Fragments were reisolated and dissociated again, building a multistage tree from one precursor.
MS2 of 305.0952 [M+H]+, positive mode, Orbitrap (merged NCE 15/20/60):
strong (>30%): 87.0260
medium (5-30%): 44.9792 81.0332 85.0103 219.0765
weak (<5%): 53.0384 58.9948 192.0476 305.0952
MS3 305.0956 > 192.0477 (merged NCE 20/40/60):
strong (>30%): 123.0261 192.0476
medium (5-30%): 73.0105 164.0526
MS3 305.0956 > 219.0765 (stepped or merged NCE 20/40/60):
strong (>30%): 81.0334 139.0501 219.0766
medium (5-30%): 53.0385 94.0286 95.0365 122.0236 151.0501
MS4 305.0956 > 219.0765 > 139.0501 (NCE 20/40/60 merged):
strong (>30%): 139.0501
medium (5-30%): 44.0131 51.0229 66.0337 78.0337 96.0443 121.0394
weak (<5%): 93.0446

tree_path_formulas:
C15H17N2O3S+ -(C5H7NO2)-> C10H10NOS+
C15H17N2O3S+ -(C4H6S)-> C11H11N2O3+ -(C5H4O)-> C6H7N2O2+
1. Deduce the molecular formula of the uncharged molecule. C15H16N2O3S
2. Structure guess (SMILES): O=C(NCc1ccco1)c1ccnc(OC2CCSC2)c1
